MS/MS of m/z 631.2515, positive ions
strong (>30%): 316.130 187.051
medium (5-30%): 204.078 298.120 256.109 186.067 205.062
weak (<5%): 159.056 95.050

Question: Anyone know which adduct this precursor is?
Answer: [2M+H]+
Question: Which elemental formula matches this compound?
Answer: C16H17N3O4
Question: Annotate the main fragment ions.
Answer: 316.130 C16H18N3O4+; 298.120 C16H16N3O3+; 256.109 C14H14N3O2+; 204.078 C10H10N3O2+; 187.051 C10H7N2O2+
Question: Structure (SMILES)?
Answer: O=C(O)CC1(NC(=O)c2cccc(-n3cc[nH]c3=O)c2)CCC1
Question: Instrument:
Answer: Bruker timsTOF Pro 2
Question: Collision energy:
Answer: stepped 20/40/60 eV
Question: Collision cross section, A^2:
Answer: 233.5
